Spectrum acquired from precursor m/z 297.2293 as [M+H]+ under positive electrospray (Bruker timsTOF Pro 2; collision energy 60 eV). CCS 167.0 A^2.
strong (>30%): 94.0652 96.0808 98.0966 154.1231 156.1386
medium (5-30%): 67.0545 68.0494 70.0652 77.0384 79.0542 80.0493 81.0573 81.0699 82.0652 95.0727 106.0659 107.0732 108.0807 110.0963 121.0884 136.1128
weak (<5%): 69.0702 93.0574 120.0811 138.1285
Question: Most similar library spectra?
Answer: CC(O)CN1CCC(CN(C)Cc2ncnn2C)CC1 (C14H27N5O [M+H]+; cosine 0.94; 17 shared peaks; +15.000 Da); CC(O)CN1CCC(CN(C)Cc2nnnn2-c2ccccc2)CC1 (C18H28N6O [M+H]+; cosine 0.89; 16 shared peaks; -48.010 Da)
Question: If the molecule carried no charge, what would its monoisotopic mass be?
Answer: 296.2212
Question: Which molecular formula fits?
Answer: C15H28N4O2
Question: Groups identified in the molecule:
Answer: alcohol; tertiary amine; piperidine
Question: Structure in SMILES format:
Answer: C(c1nnc(CC)o1)N(C)CC1CCN(CC(C)O)CC1
